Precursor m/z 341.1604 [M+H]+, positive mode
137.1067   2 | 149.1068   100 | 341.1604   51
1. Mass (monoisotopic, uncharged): 340.1535
2. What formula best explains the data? C18H20N4O3
3. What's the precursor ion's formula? C18H21N4O3+
4. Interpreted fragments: 149.1068 C9H13N2+
5. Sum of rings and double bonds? 11
6. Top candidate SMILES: Cn1nc(CNC(=O)Cn2c(=O)oc3ccccc32)c2c1CCCC2
7. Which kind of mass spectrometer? Orbitrap ID-X
8. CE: 20% (normalized)
